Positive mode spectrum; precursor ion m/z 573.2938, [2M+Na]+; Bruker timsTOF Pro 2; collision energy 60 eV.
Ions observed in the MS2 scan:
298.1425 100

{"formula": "C16H21NO3"}
